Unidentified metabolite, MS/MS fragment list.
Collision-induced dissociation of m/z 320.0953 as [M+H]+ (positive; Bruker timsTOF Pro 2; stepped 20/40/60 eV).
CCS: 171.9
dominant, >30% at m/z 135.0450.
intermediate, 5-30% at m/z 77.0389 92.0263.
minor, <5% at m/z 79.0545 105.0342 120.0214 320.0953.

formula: C16H17NO4S
smiles: COc1ccccc1C(=O)NCCS(=O)(=O)c1ccccc1
